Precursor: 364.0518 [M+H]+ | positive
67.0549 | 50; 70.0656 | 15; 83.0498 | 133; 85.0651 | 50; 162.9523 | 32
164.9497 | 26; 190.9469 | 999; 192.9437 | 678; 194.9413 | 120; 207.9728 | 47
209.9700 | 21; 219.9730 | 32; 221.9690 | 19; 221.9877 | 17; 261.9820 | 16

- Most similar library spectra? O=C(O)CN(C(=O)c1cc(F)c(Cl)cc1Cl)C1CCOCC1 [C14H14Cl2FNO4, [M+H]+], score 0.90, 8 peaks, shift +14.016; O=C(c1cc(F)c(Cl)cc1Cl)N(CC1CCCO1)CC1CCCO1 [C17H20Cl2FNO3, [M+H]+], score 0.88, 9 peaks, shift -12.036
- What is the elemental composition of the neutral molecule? C15H16Cl2FNO4
- Which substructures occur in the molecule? carboxylic acid, amide, benzene ring, aryl fluoride, aryl chloride
- Resolved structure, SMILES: O=C(O)CCN(C(=O)c1cc(F)c(Cl)cc1Cl)C1CCOCC1
- Instrument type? Bruker timsTOF Pro 2
- Energy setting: 40 eV
- CCS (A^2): 174.1
